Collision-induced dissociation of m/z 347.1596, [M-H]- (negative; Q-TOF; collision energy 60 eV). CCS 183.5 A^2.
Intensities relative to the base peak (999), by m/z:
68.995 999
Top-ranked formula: C16H23F3N2O3
Name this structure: rac-2,2,2-trifluoro-N-[(2R,3S)-2-[1-(pent-4-enoyl)piperidin-4-yl]oxolan-3-yl]acetamide
What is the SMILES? C=CCCC(=O)N1CCC(C2OCCC2NC(=O)C(F)(F)F)CC1
